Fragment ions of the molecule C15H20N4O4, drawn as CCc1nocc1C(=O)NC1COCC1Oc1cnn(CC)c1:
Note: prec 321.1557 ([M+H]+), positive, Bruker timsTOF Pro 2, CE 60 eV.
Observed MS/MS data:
68.013,"100" 80.049,"10" 85.040,"23" 95.025,"5" 96.008,"18" 96.045,"7" 97.039,"10" 107.061,"4" 113.071,"20" 123.055,"3" 124.039,"5" 125.072,"4"
Collision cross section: 176.1
